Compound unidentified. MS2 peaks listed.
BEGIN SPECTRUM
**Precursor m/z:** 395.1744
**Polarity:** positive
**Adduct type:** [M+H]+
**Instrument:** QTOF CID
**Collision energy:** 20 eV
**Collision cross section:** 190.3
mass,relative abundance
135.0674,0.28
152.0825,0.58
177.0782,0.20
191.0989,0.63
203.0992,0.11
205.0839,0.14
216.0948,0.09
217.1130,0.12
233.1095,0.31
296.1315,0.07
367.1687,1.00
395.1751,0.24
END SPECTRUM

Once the [M+H]+ adduct is accounted for, M = 395.1744 - 1.0073 = 394.1671 Da.
Neutral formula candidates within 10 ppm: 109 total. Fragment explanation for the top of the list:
C19H19FN8O +1.4 ppm, 100%
C16H20F2N8O2 -1.5 ppm, 98%
C12H27N8O3PS +1.7 ppm, 96%
C17H24FN6O2P -2.8 ppm, 98%
C18H24ClFN6O -3.3 ppm, 98%
Fragment-based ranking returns C19H19FN8O; error = +1.4 ppm, RDBE = 14.
Interpretation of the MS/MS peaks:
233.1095 C13H14FN2O+, loss of C6H6N6
217.1130 C13H14FN2+, loss of C6H6N6O
205.0839 C8H9N6O+, loss of C11H11FN2
203.0992 C12H12FN2+, loss of C7H8N6O
191.0989 C11H12FN2+, loss of C8H8N6O
Pretty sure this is C1OCCN(c2nccn3nnnc23)C1c1c(C)nn(-c2ccccc2F)c1C - formula checks out as C19H19FN8O.
